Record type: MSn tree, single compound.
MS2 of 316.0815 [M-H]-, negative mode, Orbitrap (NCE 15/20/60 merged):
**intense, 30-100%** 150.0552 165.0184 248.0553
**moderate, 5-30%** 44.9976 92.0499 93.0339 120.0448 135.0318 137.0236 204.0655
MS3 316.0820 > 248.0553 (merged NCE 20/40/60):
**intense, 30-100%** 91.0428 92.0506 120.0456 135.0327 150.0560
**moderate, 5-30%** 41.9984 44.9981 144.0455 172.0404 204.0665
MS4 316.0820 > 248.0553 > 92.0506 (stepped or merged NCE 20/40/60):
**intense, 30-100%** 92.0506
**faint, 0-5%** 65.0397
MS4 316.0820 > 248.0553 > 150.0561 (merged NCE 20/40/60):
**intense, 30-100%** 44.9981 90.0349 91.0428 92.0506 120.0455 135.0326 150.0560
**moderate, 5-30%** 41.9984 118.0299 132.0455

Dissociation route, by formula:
C16H14NO6- -(C4H4O)-> C12H10NO5- -(C6H4O5)-> C6H6N-
C16H14NO6- -(C4H4O)-> C12H10NO5- -(C4H2O3)-> C8H8NO2-
- Write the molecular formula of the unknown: C16H15NO6
- Assigned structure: COC(=O)c1ccccc1NC(=O)C1C2C=CC(O2)C1C(=O)O
